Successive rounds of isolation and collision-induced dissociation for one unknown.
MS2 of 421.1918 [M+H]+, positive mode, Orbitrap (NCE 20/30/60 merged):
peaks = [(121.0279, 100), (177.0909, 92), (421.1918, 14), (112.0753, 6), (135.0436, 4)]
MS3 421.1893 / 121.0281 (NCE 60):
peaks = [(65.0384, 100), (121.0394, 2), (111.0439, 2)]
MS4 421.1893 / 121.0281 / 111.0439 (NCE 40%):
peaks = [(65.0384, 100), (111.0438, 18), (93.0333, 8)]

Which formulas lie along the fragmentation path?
C20H29N4O4S+, minus C13H24N4O2S gives C7H5O2+
FORMULA	C20H28N4O4S
SMILES	CCCCOc1ccc(C(=O)N2CCCN(S(=O)(=O)c3cn(C)cn3)CC2)cc1
